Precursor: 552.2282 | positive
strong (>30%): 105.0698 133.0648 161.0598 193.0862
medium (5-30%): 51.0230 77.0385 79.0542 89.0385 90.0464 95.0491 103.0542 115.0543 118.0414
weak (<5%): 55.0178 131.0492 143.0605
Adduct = [M+NH4]+
Candidate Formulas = C27H28FN6O3P (-0.1 ppm), C23H34O14 (-0.9 ppm), C14H33F3N6O10S (+2.4 ppm), C15H32ClF5N8O3S (+3.2 ppm); 239 CHNOPSFCl formulas within 5 ppm
Formula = C23H34O14
Fragments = 193.0862 C11H13O3+; 161.0598 C10H9O2+; 133.0648 C9H9O+; 118.0414 C8H6O+; 115.0543 C9H7+; 103.0542 C8H7+; 90.0464 C7H6+; 77.0385 C6H5+
Diagnostic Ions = 77.0385 = phenyl
Smiles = COc1cc(C=CCOC2OC(CO)C(O)C(O)C2O)cc(OC)c1OC1OC(CO)C(O)C(O)C1O
Name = Isosyringinoside
Instrument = Orbitrap ID-X, MSn scans merged into one pseudo-MS2
Collision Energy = merged NCE 15/20/40/60
